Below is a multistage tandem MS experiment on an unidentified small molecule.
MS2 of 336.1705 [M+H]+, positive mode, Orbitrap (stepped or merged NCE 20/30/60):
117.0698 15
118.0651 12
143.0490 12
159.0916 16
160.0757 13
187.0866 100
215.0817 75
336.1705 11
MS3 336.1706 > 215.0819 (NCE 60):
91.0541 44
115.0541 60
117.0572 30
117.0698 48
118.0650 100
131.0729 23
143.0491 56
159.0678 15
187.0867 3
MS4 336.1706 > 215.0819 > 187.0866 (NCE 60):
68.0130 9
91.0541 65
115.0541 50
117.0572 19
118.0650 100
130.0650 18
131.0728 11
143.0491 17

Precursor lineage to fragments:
C20H22N3O2+ -(C8H11N)-> C12H11N2O2+ -(CO)-> C11H11N2O+
Formula	C20H21N3O2
Smiles	Cc1ccc(-c2cc(=O)n(CC(=O)Nc3ccc(C)c(C)c3)[nH]2)cc1
Name	N-(3,4-DIMETHYLPHENYL)-2-[3-(4-METHYLPHENYL)-5-OXO-2,5-DIHYDRO-1H-PYRAZOL-1-YL]ACETAMIDE
